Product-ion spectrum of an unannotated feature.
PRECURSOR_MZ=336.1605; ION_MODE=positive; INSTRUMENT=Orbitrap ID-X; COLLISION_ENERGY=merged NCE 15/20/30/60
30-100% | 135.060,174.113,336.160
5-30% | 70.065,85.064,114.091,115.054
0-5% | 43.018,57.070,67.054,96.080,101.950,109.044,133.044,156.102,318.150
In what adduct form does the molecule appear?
[M+H]+
Anyone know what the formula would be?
C18H22FNO4
Deduced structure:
O=C(O)CCN(CC1CCCO1)C(=O)C1CCc2cc(F)ccc21
Assigned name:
3-[1-(5-fluoro-2,3-dihydro-1H-inden-1-yl)-N-[(oxolan-2-yl)methyl]formamido]propanoic acid
